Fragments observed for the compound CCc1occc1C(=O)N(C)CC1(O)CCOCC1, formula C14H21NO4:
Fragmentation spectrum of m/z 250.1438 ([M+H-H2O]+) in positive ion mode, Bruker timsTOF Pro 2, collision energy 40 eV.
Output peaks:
{67.055 53 = C5H7+ / 79.054 21 = C6H7+ / 80.026 24 = C5H4O+ / 95.050 78 = C6H7O+ / 123.045 999 = C7H7O2+}
CCS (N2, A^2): 160.4
